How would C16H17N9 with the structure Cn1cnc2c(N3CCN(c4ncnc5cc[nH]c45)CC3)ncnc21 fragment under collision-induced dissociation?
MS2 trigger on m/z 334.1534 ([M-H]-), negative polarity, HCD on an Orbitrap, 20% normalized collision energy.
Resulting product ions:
       m/z  Abundance
=====================
  148.0620      0.161
  159.0667      0.085
  185.0823      0.087
  334.1523      1.000
